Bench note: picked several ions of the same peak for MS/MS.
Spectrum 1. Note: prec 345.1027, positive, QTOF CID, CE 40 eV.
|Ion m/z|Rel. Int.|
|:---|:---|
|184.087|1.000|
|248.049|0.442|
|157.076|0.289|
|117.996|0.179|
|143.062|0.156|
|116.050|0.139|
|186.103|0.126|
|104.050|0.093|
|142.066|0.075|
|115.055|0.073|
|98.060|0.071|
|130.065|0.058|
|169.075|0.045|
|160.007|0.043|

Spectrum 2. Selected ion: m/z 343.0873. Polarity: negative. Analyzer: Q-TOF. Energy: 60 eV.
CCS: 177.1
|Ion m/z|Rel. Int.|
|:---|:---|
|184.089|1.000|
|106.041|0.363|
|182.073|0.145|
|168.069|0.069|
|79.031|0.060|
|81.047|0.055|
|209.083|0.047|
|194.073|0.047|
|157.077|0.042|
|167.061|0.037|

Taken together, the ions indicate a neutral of 344.0954 from 345.1027 as [M+H]+, 344.0946 from 343.0873 as [M-H]-.
- Elemental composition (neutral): C16H16N4O3S
- Annotate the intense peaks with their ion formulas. from the [M-H]- precursor, 184.089 C11H10N3-, 182.073 C11H8N3-, 167.061 C11H7N2-, 157.077 C10H9N2-, 106.041 C5H4N3-
- Candidate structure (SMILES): Cc1cnc(NS(=O)(=O)c2c(C)noc2C)nc1-c1ccccc1
